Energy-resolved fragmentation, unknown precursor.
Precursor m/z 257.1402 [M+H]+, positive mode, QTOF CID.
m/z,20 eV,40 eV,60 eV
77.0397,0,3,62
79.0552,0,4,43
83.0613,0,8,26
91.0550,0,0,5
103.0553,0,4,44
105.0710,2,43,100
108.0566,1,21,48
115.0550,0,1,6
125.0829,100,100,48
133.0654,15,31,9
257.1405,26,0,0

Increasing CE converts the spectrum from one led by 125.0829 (C5H9N4+) to one led by 105.0710 (C8H9+).
Question: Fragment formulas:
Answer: 133.0654 C9H9O+, 125.0829 C5H9N4+, 108.0566 C5H6N3+, 105.0710 C8H9+, 103.0553 C8H7+, 79.0552 C6H7+, 77.0397 C6H5+
Question: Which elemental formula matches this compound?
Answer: C14H16N4O
Question: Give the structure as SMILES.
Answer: Cc1cc(NC2CCOc3ccccc32)nc(N)n1
